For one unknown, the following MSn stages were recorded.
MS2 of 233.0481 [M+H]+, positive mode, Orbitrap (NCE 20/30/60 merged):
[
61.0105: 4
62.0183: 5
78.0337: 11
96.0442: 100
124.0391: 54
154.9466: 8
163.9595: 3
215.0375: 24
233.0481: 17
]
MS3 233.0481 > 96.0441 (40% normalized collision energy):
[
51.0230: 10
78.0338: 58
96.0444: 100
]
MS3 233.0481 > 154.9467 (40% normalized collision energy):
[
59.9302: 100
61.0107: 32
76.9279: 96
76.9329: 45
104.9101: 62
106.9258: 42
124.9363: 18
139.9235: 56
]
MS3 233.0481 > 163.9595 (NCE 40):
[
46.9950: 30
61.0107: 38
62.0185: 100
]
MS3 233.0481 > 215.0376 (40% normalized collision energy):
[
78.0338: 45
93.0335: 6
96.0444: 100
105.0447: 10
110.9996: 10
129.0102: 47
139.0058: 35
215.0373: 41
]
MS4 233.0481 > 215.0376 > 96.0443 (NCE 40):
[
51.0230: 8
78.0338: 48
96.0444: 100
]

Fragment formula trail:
C12H10ClN2O+ -(H2O)-> C12H8ClN2+
FORMULA	C12H9ClN2O
CLASS	Anilides
SMILES	O=C(Nc1cccc(Cl)c1)c1ccccn1
NAME	2-picolinic-acid 3-chloroaniline
